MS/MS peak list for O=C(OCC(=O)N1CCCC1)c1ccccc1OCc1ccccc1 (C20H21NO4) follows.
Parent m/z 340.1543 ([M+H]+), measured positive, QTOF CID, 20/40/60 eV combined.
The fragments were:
mz	rel_int	annotation
84.081	4	C5H10N+
91.055	93	C7H7+
105.034	3	C7H5O+
115.055	2
130.087	20	C6H12NO2+
133.029	2	C8H5O2+
141.070	2
153.070	4	C12H9+
154.077	2	C12H10+
155.086	3	C12H11+
165.070	7	C13H9+
211.076	100	C14H11O2+
CCS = 188.4
